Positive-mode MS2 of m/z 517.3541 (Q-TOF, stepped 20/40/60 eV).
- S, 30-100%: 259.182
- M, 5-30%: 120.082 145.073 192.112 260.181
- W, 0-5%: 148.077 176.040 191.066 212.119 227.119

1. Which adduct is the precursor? [2M+H]+
2. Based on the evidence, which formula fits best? C16H22N2O
3. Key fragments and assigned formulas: 259.182 C16H23N2O+; 148.077 C9H10NO+; 120.082 C8H10N+
4. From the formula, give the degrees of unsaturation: 7
5. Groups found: amide; secondary amine; benzene ring
6. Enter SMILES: C(NC1CC2CCC1C2)c1ccc(C(=O)NC)cc1
